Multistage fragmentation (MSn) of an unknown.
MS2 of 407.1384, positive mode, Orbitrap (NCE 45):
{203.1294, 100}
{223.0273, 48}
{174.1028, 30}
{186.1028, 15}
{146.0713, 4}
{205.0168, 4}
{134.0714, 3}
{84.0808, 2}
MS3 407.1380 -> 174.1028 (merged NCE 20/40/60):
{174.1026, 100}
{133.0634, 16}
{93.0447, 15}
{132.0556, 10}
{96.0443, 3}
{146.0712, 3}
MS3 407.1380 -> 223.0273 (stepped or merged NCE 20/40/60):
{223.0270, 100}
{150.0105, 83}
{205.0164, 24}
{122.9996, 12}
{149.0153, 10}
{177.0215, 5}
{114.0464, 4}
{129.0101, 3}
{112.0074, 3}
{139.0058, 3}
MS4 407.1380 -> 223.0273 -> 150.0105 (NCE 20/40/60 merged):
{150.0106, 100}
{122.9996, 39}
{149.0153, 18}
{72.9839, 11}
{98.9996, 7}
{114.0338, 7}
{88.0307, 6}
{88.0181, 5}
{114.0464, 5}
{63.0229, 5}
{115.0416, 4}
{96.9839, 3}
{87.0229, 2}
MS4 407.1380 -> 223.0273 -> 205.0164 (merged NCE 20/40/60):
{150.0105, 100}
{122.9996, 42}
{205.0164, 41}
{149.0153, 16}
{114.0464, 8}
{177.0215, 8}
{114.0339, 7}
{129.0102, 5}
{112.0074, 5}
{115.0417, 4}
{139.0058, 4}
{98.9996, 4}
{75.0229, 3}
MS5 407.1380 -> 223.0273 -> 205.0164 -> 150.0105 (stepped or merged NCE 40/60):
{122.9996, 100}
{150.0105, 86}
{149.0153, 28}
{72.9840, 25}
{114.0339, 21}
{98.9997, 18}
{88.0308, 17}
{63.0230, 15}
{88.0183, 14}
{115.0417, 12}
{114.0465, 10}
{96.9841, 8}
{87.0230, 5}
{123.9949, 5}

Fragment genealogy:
C21H20ClN6O+ -(C11H8ClN3O)-> C10H12N3+
- How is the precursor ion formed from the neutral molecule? [M+H]+
- what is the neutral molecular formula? C21H19ClN6O
- Connectivity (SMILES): O=C(c1cc(-c2ccc(Cl)cc2)n[nH]1)N1CCCC(c2nnc3ccccn23)C1
